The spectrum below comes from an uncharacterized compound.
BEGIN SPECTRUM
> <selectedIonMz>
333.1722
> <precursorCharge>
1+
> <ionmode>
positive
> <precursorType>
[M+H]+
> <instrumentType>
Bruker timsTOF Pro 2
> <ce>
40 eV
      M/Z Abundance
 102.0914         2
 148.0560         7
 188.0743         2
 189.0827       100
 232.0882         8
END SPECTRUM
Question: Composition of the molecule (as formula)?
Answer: C17H21FN4O2
Question: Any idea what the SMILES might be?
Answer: Cn1ccnc1C(NC(=O)N1CCC(O)CC1)c1cccc(F)c1
